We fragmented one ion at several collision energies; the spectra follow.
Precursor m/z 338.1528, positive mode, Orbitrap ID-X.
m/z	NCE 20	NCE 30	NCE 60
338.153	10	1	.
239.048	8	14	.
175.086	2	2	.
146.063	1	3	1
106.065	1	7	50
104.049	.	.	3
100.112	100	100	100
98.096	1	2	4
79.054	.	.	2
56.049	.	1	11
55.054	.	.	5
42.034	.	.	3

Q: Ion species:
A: [M+H]+
Q: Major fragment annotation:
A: 239.048 C10H11N2O3S+, 106.065 C7H8N+, 100.112 C6H14N+, 56.049 C3H6N+
Q: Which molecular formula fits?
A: C16H23N3O3S
Q: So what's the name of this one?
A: 4-methyl-N-(2-oxo-1-phenylpyrrolidin-3-yl)piperidine-1-sulfonamide
Q: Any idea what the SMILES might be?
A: CC1CCN(S(=O)(=O)NC2CCN(c3ccccc3)C2=O)CC1
